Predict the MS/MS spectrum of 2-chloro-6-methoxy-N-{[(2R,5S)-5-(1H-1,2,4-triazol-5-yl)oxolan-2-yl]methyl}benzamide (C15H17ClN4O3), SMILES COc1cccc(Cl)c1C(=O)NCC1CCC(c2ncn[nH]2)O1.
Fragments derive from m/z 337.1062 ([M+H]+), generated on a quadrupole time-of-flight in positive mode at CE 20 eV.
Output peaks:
m/z	rel. int.
152.0827	21
169.0055	100
319.0973	7
337.1072	80
Collision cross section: 175.6
